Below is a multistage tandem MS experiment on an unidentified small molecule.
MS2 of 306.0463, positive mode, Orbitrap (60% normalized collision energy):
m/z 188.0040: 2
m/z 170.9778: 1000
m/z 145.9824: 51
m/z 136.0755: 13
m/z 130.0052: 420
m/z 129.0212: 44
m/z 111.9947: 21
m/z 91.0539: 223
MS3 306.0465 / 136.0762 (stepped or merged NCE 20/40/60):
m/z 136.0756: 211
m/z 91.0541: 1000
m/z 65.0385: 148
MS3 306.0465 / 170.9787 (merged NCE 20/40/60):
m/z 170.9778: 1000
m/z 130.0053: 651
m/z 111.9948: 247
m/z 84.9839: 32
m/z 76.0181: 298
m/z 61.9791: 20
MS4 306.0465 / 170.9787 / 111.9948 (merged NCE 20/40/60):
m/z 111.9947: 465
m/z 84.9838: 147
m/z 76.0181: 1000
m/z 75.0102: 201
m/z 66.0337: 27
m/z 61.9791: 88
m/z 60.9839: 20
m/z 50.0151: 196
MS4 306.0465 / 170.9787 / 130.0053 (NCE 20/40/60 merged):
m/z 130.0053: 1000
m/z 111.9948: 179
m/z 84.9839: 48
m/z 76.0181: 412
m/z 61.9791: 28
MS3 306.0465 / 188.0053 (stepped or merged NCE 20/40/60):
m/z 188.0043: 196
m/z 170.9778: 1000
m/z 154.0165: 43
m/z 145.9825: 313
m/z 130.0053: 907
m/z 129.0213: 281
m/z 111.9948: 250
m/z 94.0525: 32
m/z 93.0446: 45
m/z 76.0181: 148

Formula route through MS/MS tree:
C14H13ClN3OS+, minus C6H3ClN2S gives C8H10NO+
C14H13ClN3OS+, minus C8H9NO gives C6H4ClN2S+, minus CHNS gives C5H3ClN+
C14H13ClN3OS+, minus C8H6O gives C6H7ClN3S+
{"adduct": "[M+H]+", "formula": "C14H12ClN3OS", "smiles": "O=C(Cc1ccccc1)NC(=S)Nc1ccc(Cl)cn1"}
